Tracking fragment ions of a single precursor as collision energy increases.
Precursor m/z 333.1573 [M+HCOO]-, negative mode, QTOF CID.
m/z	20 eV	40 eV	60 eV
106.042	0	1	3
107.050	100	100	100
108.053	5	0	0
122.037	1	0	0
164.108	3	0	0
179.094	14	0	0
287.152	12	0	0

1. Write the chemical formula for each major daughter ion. 287.152 C15H19N4O2-; 179.094 C8H11N4O-; 107.050 C7H7O-
2. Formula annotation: C15H20N4O2
3. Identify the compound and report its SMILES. Cc1ccccc1OC(C)CNC(=O)Nc1cnn(C)c1
